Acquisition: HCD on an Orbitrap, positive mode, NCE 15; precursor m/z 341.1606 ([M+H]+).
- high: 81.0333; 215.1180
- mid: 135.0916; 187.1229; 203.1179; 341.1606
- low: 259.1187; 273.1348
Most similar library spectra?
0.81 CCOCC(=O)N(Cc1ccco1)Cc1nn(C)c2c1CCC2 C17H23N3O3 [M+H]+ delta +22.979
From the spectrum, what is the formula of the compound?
C18H20N4O3
Anyone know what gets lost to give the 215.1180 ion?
C5H6N2O2
Sum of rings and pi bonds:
11
Best-matching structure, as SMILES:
Cc1cc(C(=O)N(Cc2cc(C3CC3)n(C)n2)Cc2ccco2)no1
